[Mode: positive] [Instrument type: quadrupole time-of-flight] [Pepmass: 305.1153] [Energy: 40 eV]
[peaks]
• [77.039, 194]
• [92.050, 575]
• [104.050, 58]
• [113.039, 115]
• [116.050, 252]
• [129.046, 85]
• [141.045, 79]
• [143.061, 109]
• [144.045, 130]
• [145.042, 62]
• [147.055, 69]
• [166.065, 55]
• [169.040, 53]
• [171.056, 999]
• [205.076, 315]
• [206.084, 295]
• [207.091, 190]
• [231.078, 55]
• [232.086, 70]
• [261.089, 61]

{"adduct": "[M+H]+", "precursor_ion": "C16H13N6O+", "fragments": "92.050 C6H6N+; 77.039 C6H5+", "diagnostic_ions": "77.039 = phenyl", "formula": "C16H12N6O", "rdbe": "14", "groups": "benzene ring; pyridine; pyrazole", "smiles": "n1nc2c(cnn2-c2ccccc2)c(=O)n1Cc1ccccn1"}
